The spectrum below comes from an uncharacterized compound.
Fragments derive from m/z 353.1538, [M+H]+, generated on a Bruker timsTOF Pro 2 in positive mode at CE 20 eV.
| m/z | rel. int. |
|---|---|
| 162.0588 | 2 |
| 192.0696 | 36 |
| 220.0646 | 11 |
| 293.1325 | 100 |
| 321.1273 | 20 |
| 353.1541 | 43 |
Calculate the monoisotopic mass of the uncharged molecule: 352.1457. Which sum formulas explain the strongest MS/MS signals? 321.1273 C16H21N2O3S+; 293.1325 C15H21N2O2S+; 192.0696 C7H14NO3S+. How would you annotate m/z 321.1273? C16H21N2O3S+. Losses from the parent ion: CH4O (methanol) to 321.1273. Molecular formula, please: C17H24N2O4S. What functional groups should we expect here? ester, methoxy, sulfonamide, benzene ring, piperidine. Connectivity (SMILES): COC(=O)C1(C)CCCN(S(=O)(=O)N2CCc3ccccc3C2)C1.
